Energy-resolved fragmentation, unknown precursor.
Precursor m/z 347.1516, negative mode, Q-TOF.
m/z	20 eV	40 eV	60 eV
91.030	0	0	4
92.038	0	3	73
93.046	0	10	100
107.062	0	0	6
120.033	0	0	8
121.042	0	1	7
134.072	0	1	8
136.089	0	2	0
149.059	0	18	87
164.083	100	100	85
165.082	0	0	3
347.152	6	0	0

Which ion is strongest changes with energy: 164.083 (C8H10N3O-) at the low end, 93.046 (C5H5N2-) at the high end.
- Which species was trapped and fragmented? [M-H]-
- Identify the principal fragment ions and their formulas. 164.083 C8H10N3O-, 93.046 C5H5N2-, 92.038 C5H4N2-
- Which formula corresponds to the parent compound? C20H20N4O2
- Structure, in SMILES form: N(C(=O)NCc1ccc2ccccc2c1)c1ccnc(C(=O)N(C)C)c1
